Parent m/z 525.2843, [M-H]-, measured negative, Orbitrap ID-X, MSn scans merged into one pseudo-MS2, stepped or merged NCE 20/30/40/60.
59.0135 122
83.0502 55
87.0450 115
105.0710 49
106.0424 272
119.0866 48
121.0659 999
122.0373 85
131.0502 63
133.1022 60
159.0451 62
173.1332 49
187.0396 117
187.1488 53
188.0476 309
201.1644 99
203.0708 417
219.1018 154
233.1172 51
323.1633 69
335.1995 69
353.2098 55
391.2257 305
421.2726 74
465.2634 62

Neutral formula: C31H42O7
Functional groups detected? carboxylic acid; ester; ketone; alcohol; steroid-type tetracycle; prenyl
Connectivity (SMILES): CC(=O)OC1CC2(C)C(CCC3C4(C)C=CC(=O)C(C)C4C(O)C(=O)C32C)C1=C(CCC=C(C)C)C(=O)O
Can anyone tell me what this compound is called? Helvolinic acid
From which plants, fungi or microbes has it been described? Chaetomidium setosum, Cephalosporium caerulens
